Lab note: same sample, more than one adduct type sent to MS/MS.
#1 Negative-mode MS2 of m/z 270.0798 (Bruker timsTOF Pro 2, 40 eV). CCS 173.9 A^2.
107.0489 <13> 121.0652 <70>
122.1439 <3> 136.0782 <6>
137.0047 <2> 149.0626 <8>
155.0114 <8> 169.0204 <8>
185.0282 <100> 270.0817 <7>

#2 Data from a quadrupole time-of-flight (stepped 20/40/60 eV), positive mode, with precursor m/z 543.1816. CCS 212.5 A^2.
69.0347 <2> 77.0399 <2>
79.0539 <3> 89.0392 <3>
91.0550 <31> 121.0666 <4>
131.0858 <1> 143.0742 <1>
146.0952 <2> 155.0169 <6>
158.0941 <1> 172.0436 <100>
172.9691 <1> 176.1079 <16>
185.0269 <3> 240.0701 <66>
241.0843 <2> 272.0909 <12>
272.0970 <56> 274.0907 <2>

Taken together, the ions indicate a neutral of 271.0871 from 270.0798 as [M-H]-, 271.0872 from 543.1816 as [2M+H]+.
{"formula": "C12H17NO4S", "fragments": "from the [2M+H]+ precursor, 240.0701 C11H14NO3S+; 185.0269 C8H9O3S+; 172.0436 C7H10NO2S+; 155.0169 C7H7O2S+; 91.0550 C7H7+", "smiles": "c1(COC)cccc(S(=O)(=O)NC2CCOC2)c1"}
